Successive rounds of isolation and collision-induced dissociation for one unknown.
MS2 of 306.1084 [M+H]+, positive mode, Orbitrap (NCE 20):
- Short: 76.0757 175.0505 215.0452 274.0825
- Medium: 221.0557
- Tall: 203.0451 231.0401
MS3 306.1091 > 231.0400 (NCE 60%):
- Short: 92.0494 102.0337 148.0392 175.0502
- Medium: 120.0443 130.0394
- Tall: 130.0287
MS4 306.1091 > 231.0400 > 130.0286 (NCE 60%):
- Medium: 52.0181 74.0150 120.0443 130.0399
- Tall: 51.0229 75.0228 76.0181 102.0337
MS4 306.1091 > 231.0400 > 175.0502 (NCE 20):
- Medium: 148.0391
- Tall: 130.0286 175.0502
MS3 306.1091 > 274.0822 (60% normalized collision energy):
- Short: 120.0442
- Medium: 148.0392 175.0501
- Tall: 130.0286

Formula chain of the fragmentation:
C14H16N3O5+ -(C3H9NO)-> C11H7N2O4+ -(C3H3NO3)-> C8H4NO+
C14H16N3O5+ -(C3H9NO)-> C11H7N2O4+ -(C2O2)-> C9H7N2O2+
C14H16N3O5+ -(CH4O)-> C13H12N3O4+
{"formula": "C14H15N3O5", "smiles": "COCCNC(=O)Cn1nc(C(=O)O)c2ccccc2c1=O"}
